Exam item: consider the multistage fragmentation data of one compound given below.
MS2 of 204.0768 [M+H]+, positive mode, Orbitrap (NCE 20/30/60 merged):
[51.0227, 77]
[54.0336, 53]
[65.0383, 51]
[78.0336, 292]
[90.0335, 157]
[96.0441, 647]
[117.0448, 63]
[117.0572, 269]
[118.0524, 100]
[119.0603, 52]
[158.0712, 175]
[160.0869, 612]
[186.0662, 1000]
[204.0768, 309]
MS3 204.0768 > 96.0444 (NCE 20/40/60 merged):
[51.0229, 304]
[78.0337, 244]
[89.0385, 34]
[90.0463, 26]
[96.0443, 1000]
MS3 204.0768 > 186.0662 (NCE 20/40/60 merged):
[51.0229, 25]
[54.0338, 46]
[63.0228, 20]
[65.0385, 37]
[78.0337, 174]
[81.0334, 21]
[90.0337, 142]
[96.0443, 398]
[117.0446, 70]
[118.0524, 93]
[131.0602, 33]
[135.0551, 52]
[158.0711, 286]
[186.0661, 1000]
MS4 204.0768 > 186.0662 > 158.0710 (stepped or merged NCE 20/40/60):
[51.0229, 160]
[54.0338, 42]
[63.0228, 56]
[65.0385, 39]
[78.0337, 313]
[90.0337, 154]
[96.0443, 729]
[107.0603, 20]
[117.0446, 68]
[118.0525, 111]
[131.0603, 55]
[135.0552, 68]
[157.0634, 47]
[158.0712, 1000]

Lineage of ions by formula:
C10H10N3O2+ -(H2O)-> C10H8N3O+ -(CO)-> C9H8N3+
Chemical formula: C10H9N3O2
SMILES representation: n1(-c2ccccn2)nc(C(=O)O)cc1C
